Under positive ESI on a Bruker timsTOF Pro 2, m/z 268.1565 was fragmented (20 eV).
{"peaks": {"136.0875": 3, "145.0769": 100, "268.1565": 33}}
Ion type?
[M+H]+
Which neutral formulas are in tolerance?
C15H17N5 (+3.1 ppm), C11H23ClFN3O (-8.0 ppm), C12H21N5S (-9.5 ppm); 13 CHNOPSFCl formulas within 10 ppm
Elemental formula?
C15H17N5
Best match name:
N,4-dimethyl-N-[(1-methyl-1H-1,3-benzodiazol-2-yl)methyl]pyrimidin-2-amine
In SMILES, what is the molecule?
n1c(CN(C)c2nccc(C)n2)n(C)c2ccccc12
